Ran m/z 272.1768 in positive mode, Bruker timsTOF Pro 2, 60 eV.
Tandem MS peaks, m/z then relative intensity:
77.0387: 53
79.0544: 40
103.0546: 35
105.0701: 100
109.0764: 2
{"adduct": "[M+H]+", "formula": "C16H21N3O", "precursor_ion": "C16H22N3O+", "fragments": "105.0701 C8H9+; 103.0546 C8H7+; 79.0544 C6H7+; 77.0387 C6H5+", "smiles": "Cc1ccc(Cn2nc(C)c(CCC(N)=O)c2C)cc1"}
